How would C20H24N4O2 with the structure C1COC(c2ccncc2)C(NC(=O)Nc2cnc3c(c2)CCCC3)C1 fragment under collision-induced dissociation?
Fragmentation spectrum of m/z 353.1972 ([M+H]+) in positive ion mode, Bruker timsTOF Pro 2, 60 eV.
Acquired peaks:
175.0873|25[C10H11N2O+] 162.0921|12[C10H12NO+] 149.1083|3[C9H13N2+] 147.0560|4[C8H7N2O+] 134.0608|100[C8H8NO+] 133.0409|3[C7H5N2O+] 106.0659|12[C7H8N+]
Collision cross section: 184.7
